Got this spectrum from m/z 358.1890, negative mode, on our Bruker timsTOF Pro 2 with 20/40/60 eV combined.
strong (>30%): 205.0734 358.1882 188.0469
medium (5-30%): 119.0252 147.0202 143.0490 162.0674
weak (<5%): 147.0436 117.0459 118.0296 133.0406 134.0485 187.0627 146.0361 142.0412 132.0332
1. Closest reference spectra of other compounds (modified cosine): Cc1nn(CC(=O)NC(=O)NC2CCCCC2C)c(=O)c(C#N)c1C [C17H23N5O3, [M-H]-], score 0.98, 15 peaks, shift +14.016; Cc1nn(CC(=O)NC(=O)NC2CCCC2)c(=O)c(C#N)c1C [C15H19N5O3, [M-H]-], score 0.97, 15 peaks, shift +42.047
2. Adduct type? [M-H]-
3. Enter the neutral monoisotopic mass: 359.1957
4. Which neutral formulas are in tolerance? C17H33Cl2F2N (+1.3 ppm), C18H25N5O3 (+1.5 ppm), C15H26FN5O4 (-1.7 ppm), C16H27F2N5S (+2.1 ppm), C15H29ClF3N3O (+3.2 ppm); 40 CHNOPSFCl formulas within 10 ppm
5. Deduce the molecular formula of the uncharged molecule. C18H25N5O3
6. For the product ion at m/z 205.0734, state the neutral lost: C9H15NO
7. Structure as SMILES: Cc1nn(CC(=O)NC(=O)NC2CCCC(C)C2C)c(=O)c(C#N)c1C
